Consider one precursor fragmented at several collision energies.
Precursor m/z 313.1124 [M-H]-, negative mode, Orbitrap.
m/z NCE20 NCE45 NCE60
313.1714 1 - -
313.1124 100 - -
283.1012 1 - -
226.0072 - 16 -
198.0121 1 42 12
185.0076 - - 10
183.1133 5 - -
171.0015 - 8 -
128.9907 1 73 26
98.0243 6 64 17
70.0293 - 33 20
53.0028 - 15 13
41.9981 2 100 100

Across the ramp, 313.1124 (C15H19ClFN2O2-) is the base peak at the low end and 41.9981 (CNO-) at the high end.
Formula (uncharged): C15H20ClFN2O2. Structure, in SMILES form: N(C(=O)c1cc(F)cc(Cl)c1)C(CO)CN1CCCCC1.
